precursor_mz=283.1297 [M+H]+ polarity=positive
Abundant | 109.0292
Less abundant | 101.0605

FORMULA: C13H18N2O5
FRAGMENTS: 109.0292 C6H5O2+, 101.0605 C5H9O2+
SMILES: COC(=O)CCCNC(=O)CNC(=O)c1ccoc1C
INSTRUMENT: Bruker timsTOF Pro 2
COLLISION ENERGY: 40 eV
